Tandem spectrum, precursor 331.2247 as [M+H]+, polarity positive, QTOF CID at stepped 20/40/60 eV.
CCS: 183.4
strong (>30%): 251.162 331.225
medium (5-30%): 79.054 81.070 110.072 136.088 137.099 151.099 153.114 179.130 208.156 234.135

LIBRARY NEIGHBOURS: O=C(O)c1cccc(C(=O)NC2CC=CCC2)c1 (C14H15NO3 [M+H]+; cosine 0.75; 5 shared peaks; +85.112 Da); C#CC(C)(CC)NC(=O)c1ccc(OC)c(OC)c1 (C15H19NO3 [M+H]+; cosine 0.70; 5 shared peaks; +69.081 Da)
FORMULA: C17H26N6O
FRAGMENTS: 251.162 C11H19N6O+; 179.130 C9H15N4+; 81.070 C6H9+
RDBE: 8
NAME: N-(cyclohex-2-en-1-yl)-3-{3-ethyl-5H,6H,7H,8H-[1,2,4]triazolo[4,3-a]pyrazin-7-yl}azetidine-1-carboxamide
SMILES: C1C(N2CCn3c(CC)nnc3C2)CN1C(=O)NC1C=CCCC1
